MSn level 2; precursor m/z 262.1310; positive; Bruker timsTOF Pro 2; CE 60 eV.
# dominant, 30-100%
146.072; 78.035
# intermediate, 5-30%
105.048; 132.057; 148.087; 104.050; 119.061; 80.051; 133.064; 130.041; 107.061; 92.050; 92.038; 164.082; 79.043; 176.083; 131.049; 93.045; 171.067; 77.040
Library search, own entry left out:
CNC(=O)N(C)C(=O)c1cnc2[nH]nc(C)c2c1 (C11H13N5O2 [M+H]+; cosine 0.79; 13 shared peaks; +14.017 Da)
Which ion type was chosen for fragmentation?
[M+H]+
Formula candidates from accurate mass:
C10H20N3O3P (-1.9 ppm), C12H15N5O2 (+4.4 ppm), C12H23NOS2 (+6.2 ppm); 13 CHNOPSFCl formulas within 10 ppm
From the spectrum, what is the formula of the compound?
C12H15N5O2
Major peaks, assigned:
176.083 C9H10N3O+, 171.067 C9H7N4+, 148.087 C8H10N3+, 146.072 C8H8N3+, 132.057 C7H6N3+, 130.041 C7H4N3+
Molecular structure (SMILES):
CNC(=O)N(C)C(=O)c1cnc2c(c1)c(C)nn2C
